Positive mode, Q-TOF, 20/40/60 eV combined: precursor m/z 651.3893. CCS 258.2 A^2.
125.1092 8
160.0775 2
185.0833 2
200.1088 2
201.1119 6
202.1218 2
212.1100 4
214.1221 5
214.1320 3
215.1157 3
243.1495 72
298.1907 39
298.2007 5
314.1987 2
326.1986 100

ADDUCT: [2M+H]+
NEUTRAL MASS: 325.1903
FORMULA: C18H23N5O
PRECURSOR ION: C36H47N10O2+
FRAGMENTS: 326.1986 C18H24N5O+; 298.2007 C17H24N5+; 243.1495 C15H19N2O+; 214.1221 C14H16NO+
SMILES: COc1ccc2[nH]cc(C3CCN(Cc4cnnn4C)CC3)c2c1
